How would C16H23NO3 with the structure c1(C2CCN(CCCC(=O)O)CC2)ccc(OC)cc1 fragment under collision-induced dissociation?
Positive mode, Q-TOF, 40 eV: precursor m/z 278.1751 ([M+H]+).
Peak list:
strong (>30%): 84.0819 87.0450 98.0610 147.0813 170.1186
medium (5-30%): 70.0665 71.0502 82.0663 91.0556 121.0658 124.1132 126.0918 133.0657 135.0816 160.0891 168.1027 175.1124 192.1397 260.1651 278.1754
CCS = 169.5
